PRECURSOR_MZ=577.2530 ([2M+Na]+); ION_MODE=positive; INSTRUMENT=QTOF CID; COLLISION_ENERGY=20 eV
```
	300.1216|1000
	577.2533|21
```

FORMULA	C15H19NO4
FRAGMENTS	300.1216 C15H19NNaO4+
